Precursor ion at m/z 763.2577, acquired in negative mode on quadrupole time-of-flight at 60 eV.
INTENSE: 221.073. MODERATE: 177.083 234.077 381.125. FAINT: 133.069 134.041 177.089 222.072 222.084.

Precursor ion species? [2M-H]-
Determine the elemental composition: C21H19FN2O4
Assigned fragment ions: 381.125 C21H18FN2O4-; 221.073 C11H10FN2O2-; 177.083 C10H10FN2-
Predicted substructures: carboxylic acid, amide, benzene ring, indole, aryl fluoride
Give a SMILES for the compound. O=C(O)C(Cc1c[nH]c2cc(F)ccc12)NC(=O)C1CCOc2ccccc21
